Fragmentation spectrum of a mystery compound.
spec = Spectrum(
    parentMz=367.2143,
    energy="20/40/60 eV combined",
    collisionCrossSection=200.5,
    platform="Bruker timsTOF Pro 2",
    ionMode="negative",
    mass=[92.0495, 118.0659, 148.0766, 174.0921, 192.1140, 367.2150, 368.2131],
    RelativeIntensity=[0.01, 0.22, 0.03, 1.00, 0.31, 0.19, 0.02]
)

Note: [M-H]- assumed; M = 367.2143 + 1.0073 = 368.2216 Da.
Mass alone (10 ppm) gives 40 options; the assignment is C21H28N4O2, error +1.0 ppm, RDBE 10.
Here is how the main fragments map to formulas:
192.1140 C10H14N3O-, loss of C11H13NO
174.0921 C11H12NO-, loss of C10H15N3O
148.0766 C9H10NO-, loss of C12H17N3O
118.0659 C8H8N-, loss of C13H19N3O2
Annotated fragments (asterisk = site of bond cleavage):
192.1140 *NC(=O)N1CCC(n2cccc2)CC1
174.0921 *C(C)c1ccc(NC(=O)CC)cc1
148.0766 *c1ccc(NC(=O)CC)cc1
Assigned: N-[1-(4-propanamidophenyl)ethyl]-4-(1H-pyrrol-1-yl)piperidine-1-carboxamide / C21H28N4O2 / CCC(=O)Nc1ccc(C(C)NC(=O)N2CCC(n3cccc3)CC2)cc1
